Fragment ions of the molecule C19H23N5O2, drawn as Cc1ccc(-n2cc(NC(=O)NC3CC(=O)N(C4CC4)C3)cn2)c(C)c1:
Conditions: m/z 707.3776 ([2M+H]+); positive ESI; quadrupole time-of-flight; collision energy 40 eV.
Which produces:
tall (>30%): 124.0763 / 231.1243 / 354.1923 | medium (5-30%): 96.0808 / 188.1213 | short (<5%): 70.0293 / 141.1022 / 188.1157 / 214.0990 / 232.1191
Ion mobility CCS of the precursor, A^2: 270.4
